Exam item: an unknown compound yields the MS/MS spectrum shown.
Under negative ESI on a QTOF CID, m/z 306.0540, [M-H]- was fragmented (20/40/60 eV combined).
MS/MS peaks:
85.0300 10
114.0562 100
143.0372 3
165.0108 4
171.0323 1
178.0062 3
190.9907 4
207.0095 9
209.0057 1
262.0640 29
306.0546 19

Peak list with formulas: 262.0640 C14H13ClNO2-; 114.0562 C5H8NO2-; 85.0300 C4H5O2-. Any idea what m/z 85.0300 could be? C4H5O2-. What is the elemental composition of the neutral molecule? C15H14ClNO4. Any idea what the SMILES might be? CC1(C(=O)O)CN(C(=O)Cc2coc3cc(Cl)ccc23)C1.
